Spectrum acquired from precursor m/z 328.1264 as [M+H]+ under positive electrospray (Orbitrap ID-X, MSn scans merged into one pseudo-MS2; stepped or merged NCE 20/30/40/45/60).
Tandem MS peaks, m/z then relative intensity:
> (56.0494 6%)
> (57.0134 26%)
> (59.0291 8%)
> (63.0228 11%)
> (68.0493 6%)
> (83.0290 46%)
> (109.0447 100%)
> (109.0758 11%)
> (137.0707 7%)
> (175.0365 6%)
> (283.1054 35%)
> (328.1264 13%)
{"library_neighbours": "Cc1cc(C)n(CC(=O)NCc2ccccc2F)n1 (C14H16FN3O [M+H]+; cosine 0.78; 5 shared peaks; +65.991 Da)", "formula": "C15H16F3N3O2", "fragments": "175.0365 C8H6F3O+, 137.0707 C7H9N2O+, 109.0758 C6H9N2+, 63.0228 C5H3+, 56.0494 C3H6N+", "smiles": "Cc1cc(C)n(CC(=O)NCc2ccccc2OC(F)(F)F)n1"}
